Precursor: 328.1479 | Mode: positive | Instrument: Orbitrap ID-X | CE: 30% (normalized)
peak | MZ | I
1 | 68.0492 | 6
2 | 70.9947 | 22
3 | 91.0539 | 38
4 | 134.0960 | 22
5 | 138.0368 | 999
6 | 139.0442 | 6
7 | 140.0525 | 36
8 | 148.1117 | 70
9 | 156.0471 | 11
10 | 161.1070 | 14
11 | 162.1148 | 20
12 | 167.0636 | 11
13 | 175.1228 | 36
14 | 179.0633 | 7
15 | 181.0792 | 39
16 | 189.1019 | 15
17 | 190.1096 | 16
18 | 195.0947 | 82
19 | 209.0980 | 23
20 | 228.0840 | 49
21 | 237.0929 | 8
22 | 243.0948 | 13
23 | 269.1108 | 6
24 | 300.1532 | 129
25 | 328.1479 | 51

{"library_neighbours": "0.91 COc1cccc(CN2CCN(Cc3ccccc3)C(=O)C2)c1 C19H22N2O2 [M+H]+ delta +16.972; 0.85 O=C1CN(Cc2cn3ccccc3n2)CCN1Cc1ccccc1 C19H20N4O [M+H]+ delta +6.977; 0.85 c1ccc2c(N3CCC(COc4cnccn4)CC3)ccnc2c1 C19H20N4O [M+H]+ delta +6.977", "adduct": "[M+H]+", "formula": "C18H21N3OS", "neutral_losses": "CO (carbon monoxide) to 300.1532", "smiles": "C1CC1c1nc(CN2CCN(Cc3ccccc3)C(=O)C2)cs1"}
